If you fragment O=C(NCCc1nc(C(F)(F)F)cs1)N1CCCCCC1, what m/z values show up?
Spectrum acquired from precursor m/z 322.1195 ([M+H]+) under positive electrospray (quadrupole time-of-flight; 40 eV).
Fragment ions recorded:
TALL (30-100%): 83.0858 / 98.0970 / 126.0921
MEDIUM (5-30%): 70.0656 / 81.0704 / 100.1128 / 160.0036 / 180.0097 / 223.0148
SHORT (0-5%): 84.0804 / 143.1192 / 203.0089
